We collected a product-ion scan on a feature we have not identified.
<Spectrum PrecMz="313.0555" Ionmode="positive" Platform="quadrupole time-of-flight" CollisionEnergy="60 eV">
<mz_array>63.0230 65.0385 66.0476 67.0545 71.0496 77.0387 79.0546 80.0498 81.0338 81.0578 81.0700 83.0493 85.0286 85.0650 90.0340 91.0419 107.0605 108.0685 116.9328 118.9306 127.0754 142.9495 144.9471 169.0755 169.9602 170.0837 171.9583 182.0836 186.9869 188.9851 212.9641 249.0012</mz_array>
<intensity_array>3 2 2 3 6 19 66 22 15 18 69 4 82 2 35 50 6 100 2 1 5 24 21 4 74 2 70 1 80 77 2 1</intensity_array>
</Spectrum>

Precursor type [M+H]+; M(neutral) = 313.0555 - 1.0073 = 312.0482 Da.
Allowing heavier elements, C13H17BrN2O2 fits at +2.8 ppm (RDBE 6).
Sub-formulas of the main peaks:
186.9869 C6H8BrN2+, loss of C7H10O2
169.9602 C6H5BrN+, loss of C7H13NO2
108.0685 C6H8N2+, loss of C7H10BrO2
91.0419 C6H5N+, loss of C7H13BrNO2
90.0340 C6H4N+, loss of C7H14BrNO2
85.0286 C4H5O2+, loss of C9H13BrN2
81.0700 C6H9+, loss of C7H9BrN2O2
80.0498 C5H6N+, loss of C8H12BrNO2
79.0546 C6H7+, loss of C7H11BrN2O2
Compound: Cc1cc(NC(=O)CCC2CCCO2)ncc1Br; Formula: C13H17BrN2O2
